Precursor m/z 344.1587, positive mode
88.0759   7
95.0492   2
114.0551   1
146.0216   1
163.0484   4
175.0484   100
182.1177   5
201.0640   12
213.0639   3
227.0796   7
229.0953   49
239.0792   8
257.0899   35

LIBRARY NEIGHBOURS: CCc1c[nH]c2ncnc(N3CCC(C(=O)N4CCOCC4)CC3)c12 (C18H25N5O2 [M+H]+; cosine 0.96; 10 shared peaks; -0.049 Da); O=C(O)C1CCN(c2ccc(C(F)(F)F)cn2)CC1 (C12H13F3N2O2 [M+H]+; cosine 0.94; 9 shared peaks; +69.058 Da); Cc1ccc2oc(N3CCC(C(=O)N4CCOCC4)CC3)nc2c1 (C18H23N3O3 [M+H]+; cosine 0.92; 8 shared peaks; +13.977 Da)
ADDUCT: [M+H]+
FORMULA: C16H20F3N3O2
FRAGMENTS: 257.0899 C12H12F3N2O+; 239.0792 C12H10F3N2+; 229.0953 C11H12F3N2+; 227.0796 C11H10F3N2+; 201.0640 C9H8F3N2+; 182.1177 C10H16NO2+; 175.0484 C7H6F3N2+; 88.0759 C4H10NO+
RDBE: 7
SMILES: O=C(C1CCN(c2cc(C(F)(F)F)ccn2)CC1)N1CCOCC1
NAME: 4-{1-[4-(trifluoromethyl)pyridin-2-yl]piperidine-4-carbonyl}morpholine
INSTRUMENT: Bruker timsTOF Pro 2
COLLISION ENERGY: 40 eV
CCS: 176.4
